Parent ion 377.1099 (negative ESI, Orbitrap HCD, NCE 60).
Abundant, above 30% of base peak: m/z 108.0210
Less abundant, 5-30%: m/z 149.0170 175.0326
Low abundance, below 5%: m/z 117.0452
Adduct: [M+Cl]-
Formula: C19H22N2O2S
Smiles: CCC(C)Oc1ccc(OCCSc2nc3ccccc3[nH]2)cc1
Name: 4-(2-benzimidazol-2-ylthioethoxy)-1-(methylpropoxy)benzene
